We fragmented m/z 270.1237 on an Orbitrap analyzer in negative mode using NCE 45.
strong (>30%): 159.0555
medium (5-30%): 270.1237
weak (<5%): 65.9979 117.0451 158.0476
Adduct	[M-H]-
Precursor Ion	C15H16N3O2-
Fragments	159.0555 C9H7N2O-, 158.0476 C9H6N2O-, 65.9979 C3NO-
Formula	C15H17N3O2
Rdbe	9
Groups	amide, secondary amine, benzene ring, pyrrolidine
Smiles	N(C(=O)CC1CCNC1)c1cccc(-c2cnco2)c1
